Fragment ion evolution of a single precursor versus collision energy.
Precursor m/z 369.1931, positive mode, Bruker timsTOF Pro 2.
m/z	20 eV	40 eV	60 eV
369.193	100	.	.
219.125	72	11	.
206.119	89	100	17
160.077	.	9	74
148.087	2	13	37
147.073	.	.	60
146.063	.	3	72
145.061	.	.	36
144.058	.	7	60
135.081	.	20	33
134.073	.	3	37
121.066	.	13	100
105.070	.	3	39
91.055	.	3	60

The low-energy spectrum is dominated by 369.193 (C20H25N4O3+), the high-energy spectrum by 121.066 (C8H9O+).
What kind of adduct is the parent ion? [M+H]+. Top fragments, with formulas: 219.125 C11H15N4O+; 206.119 C12H16NO2+; 160.077 C10H10NO+; 148.087 C8H10N3+; 146.063 C9H8NO+; 144.058 C8H6N3+; 135.081 C9H11O+; 134.073 C7H8N3+. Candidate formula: C20H24N4O3. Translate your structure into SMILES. n1cc(-c2cc(CN3CCOC(c4cccc(OC)c4)C3)on2)c(C)n1C.
